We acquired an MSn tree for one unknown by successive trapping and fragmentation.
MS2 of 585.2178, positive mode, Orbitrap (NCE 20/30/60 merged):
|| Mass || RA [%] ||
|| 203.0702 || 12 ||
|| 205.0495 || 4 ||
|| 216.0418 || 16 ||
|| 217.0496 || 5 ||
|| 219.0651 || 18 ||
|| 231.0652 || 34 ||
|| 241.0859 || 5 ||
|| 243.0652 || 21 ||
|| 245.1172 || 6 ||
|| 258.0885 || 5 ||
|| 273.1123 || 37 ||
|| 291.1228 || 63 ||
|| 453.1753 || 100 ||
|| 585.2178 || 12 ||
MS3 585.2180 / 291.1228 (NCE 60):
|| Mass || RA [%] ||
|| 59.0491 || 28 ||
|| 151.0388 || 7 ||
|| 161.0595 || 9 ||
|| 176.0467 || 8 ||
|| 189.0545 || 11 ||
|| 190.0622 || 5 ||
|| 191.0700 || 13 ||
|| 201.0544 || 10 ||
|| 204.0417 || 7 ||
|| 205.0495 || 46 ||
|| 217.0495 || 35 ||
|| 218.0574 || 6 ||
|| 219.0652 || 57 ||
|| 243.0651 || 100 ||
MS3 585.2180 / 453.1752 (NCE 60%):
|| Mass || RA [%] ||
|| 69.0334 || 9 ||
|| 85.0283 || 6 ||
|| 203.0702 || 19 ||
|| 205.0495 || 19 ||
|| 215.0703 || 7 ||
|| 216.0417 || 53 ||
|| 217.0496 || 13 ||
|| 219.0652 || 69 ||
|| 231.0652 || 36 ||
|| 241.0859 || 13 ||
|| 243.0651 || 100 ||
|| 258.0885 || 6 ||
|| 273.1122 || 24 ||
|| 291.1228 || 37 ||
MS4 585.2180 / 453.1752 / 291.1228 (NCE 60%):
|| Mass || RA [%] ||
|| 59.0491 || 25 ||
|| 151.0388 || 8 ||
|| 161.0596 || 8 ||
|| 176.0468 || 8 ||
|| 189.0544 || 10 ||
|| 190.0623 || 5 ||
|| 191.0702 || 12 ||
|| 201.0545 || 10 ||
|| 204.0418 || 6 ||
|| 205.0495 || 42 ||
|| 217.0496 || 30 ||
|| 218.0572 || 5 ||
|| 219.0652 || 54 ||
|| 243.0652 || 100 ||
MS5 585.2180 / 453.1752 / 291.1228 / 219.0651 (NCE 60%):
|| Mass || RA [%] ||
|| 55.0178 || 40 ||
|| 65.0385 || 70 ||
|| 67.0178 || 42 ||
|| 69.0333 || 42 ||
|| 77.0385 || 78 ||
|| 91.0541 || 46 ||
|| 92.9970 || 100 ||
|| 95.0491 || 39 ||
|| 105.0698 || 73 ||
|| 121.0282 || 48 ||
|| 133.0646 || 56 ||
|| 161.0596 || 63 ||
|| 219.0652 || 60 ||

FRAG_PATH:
C27H37O14+, minus C11H18O9 gives C16H19O5+
C27H37O14+, minus C5H8O4 gives C22H29O10+, minus C6H10O5 gives C16H19O5+, minus C4H8O gives C12H11O4+
adduct	[M+H]+
formula	C27H36O14
smiles	COc1c2c(cc3oc(C)cc(=O)c13)OC(C(C)(C)OC1OC(COC3OCC(O)(CO)C3O)C(O)C(O)C1O)C2
